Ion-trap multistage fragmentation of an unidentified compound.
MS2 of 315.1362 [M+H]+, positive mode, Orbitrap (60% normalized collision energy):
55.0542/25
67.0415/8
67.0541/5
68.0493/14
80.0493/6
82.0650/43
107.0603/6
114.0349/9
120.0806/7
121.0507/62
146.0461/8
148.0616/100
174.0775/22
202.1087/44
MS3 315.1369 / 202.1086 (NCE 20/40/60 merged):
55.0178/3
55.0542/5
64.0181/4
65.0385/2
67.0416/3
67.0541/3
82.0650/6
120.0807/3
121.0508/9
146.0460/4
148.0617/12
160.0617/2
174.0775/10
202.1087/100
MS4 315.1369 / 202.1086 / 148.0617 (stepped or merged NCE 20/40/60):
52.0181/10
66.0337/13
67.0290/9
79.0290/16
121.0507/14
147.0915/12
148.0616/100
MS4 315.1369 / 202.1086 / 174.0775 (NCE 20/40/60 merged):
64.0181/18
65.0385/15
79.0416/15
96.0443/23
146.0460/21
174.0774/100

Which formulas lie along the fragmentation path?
C15H16FN6O+, minus C5H4FNO gives C10H12N5+, minus C4H6 gives C6H6N5+
C15H16FN6O+, minus C5H4FNO gives C10H12N5+, minus C2H4 gives C8H8N5+
Q: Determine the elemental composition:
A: C15H15FN6O
Q: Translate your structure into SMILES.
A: C1CN(c2ccc3nncn3n2)CC1COc1ccc(F)cn1
